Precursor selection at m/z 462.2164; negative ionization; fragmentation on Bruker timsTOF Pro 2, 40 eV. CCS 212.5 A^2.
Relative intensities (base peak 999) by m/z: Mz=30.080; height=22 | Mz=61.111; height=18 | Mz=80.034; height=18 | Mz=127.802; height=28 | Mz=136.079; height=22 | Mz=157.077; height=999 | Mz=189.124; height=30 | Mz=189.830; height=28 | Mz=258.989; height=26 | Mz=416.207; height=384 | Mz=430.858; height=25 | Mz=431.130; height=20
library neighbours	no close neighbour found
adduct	[M+HCOO]-
formula	C24H27N5O2
rdbe	14
smiles	Cc1ccn(-c2cccc(C(=O)N3CCN(CC(=O)NCc4ccccc4)CC3)c2)n1
name	N-benzyl-2-{4-[3-(3-methyl-1H-pyrazol-1-yl)benzoyl]piperazin-1-yl}acetamide
